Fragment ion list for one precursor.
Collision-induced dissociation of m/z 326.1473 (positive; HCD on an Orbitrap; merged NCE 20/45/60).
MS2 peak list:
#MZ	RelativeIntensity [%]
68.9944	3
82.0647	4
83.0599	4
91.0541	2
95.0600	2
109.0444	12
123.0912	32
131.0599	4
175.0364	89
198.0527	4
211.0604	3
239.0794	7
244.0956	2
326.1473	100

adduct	[M+H]+
formula	C16H18F3N3O
smiles	c1(CN2CC(Cn3ccnc3C)C2)ccc(OC(F)(F)F)cc1
